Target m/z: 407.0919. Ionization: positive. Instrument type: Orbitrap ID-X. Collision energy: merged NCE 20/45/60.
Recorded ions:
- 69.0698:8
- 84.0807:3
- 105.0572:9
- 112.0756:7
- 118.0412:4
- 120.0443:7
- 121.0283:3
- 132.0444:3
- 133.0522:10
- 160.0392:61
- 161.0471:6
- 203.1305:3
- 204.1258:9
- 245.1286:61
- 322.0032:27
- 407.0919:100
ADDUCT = [M+H]+
NEUTRAL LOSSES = C5H11N (piperidine) to 322.0032
FORMULA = C20H20Cl2N2O3
SMILES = O=C(COc1ccc(Cl)cc1Cl)Nc1ccc(C(=O)N2CCCCC2)cc1
